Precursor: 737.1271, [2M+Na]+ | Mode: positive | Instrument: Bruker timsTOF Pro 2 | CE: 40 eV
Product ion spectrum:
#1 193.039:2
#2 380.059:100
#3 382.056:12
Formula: C15H14ClF2N3O3
Precursor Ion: C30H28Cl2F4N6NaO6+
Rdbe: 9
Groups: amide; benzene ring; imidazole; aryl chloride
Smiles: O=C(NCc1cc(Cl)ccc1OC(F)F)c1cn2c(n1)COCC2
